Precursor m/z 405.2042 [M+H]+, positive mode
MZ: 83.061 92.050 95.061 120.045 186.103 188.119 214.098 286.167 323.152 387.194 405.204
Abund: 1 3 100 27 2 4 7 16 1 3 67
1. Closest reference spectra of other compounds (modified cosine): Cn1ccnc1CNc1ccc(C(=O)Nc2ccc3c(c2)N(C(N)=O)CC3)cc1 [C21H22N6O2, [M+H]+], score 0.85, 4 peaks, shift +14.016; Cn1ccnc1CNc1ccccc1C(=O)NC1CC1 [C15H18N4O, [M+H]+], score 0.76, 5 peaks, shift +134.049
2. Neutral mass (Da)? 404.1961
3. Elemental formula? C22H24N6O2
4. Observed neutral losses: H2O (water) to 387.194
5. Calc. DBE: 14
6. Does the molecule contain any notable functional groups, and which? amide, aniline nitrogen, urea, benzene ring, imidazole
7. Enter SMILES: Cc1ccc(NC(=O)c2ccc(NCc3nccn3C)cc2)cc1N1CCNC1=O
8. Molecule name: 4-{[(1-methyl-1H-imidazol-2-yl)methyl]amino}-N-[4-methyl-3-(2-oxoimidazolidin-1-yl)phenyl]benzamide
9. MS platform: Bruker timsTOF Pro 2
10. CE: stepped 20/40/60 eV
11. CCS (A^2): 192.5
